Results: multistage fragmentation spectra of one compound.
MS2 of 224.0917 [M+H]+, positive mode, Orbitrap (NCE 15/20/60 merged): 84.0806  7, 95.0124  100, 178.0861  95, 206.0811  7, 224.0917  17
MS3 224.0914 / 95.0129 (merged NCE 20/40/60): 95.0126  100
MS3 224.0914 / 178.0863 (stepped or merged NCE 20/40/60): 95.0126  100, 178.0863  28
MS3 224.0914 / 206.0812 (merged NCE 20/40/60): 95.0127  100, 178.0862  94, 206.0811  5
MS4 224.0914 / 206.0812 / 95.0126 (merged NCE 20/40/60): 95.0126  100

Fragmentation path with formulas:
C11H14NO4+, minus C6H11NO2 gives C5H3O2+
C11H14NO4+, minus CH2O2 gives C10H12NO2+
C11H14NO4+, minus H2O gives C11H12NO3+, minus C6H9NO gives C5H3O2+
Formula: C11H13NO4
Smiles: O=C(O)C1CCCCN1C(=O)c1ccco1
Name: 1-(furan-2-carbonyl)piperidine-2-carboxylic acid
